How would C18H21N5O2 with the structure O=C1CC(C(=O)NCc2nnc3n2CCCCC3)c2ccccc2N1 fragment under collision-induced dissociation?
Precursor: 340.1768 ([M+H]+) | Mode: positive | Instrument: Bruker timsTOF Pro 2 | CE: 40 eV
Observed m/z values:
{"mz": 96.056, "int": 5} <C4H6N3+>,{"mz": 96.081, "int": 3},{"mz": 122.072, "int": 2} <C6H8N3+>,{"mz": 128.050, "int": 10} <C9H6N+>,{"mz": 136.087, "int": 4} <C7H10N3+>,{"mz": 138.103, "int": 31} <C7H12N3+>,{"mz": 145.077, "int": 3} <C9H9N2+>,{"mz": 146.061, "int": 31} <C9H8NO+>,{"mz": 150.103, "int": 100} <C8H12N3+>,{"mz": 152.117, "int": 4} <C8H14N3+>
{"mz": 157.077, "int": 4} <C10H9N2+>,{"mz": 167.130, "int": 73} <C8H15N4+>,{"mz": 190.075, "int": 3} <C8H8N5O+>,{"mz": 294.171, "int": 9} <C17H20N5+>,{"mz": 322.166, "int": 5} <C18H20N5O+>,{"mz": 340.177, "int": 6} <C18H22N5O2+>
Ion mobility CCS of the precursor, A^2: 177.1
